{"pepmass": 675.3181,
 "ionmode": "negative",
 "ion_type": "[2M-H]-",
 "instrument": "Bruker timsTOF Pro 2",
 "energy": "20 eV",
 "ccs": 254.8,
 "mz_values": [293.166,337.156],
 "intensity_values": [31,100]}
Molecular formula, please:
C20H22N2O3
From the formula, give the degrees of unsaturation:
11
Proposed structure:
N1(C(=O)C2(C(=O)O)CCC2)CCC(c2ccnc3ccccc23)CC1
